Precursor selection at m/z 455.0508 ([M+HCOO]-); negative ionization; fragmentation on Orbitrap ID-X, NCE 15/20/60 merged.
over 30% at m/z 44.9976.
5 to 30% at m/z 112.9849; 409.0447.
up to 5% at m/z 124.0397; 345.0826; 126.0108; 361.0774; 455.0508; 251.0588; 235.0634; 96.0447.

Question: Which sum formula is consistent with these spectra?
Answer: C18H19ClN2O3S2
Question: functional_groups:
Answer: lactam; tertiary amine; benzene ring; piperazine; thiophene; aryl chloride
Question: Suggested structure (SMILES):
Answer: O=C1CN(CCc2cccs2)C2CS(=O)(=O)CC2N1c1ccc(Cl)cc1
